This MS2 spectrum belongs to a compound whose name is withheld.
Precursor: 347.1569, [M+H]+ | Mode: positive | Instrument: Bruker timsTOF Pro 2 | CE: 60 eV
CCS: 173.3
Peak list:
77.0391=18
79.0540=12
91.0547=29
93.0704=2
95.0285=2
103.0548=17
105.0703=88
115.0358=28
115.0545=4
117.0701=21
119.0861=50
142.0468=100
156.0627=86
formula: C19H20F2N2O2
smiles: CNC(=O)C(NC(=O)CCc1ccccc1C)c1ccc(F)c(F)c1
name: N-[(3,4-difluorophenyl)(methylcarbamoyl)methyl]-3-(2-methylphenyl)propanamide
